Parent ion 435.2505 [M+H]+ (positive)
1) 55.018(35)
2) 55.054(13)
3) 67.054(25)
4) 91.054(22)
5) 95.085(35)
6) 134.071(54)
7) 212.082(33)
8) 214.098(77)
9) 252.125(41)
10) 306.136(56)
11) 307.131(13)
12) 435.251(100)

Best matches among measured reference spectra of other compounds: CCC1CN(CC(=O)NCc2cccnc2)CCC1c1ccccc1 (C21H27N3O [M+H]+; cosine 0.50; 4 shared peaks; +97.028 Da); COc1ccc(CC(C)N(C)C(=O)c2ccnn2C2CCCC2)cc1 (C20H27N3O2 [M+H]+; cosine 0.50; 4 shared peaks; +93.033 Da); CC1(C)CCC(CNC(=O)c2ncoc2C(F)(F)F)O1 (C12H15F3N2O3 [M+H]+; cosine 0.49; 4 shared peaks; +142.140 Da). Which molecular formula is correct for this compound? C24H30N6O2. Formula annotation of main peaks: 306.136 C17H16N5O+; 252.125 C14H14N5+; 214.098 C12H12N3O+; 95.085 C7H11+; 55.018 C3H3O+. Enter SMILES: C=CC(=O)Nc1cccc(Nc2cc(N3CCCCC3CCO)nc3c(CC)cnn23)c1. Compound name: CDK12-IN-E9. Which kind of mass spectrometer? Orbitrap ID-X, MSn scans merged into one pseudo-MS2. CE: merged NCE 20/40/60.
